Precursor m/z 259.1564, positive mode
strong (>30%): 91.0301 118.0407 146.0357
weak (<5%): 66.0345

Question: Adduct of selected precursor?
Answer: [M+H]+
Question: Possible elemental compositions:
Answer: C11H19FN4O2 (-0.3 ppm), C6H20ClFN8 (+3.0 ppm), C14H18N4O (+4.1 ppm), C8H20F2N4O3 (-4.7 ppm), C13H22O5 (+9.3 ppm); 10 CHNOPSFCl formulas within 10 ppm
Question: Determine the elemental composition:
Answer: C14H18N4O
Question: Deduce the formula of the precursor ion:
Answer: C14H19N4O+
Question: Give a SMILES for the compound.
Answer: CCCC1CCN(C(=O)c2cc3ncccn3n2)C1
Question: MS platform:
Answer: Bruker timsTOF Pro 2
Question: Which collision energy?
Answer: 60 eV
Question: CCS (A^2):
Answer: 158.2
